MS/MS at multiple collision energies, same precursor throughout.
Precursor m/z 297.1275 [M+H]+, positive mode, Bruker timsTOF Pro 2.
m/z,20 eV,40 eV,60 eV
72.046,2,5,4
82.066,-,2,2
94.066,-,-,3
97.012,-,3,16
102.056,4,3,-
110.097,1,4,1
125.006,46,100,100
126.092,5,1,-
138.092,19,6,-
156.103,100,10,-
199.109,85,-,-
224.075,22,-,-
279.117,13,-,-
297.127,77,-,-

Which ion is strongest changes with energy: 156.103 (C8H14NO2+) at the low end, 125.006 (C6H5OS+) at the high end.
FRAGMENTS	279.117 C14H19N2O2S+; 224.075 C11H14NO2S+; 199.109 C9H15N2O3+; 156.103 C8H14NO2+; 138.092 C8H12NO+; 125.006 C6H5OS+; 97.012 C5H5S+
FORMULA	C14H20N2O3S
SMILES	Cc1ccc(C(=O)NCC2CCC(C(=O)N(C)C)O2)s1
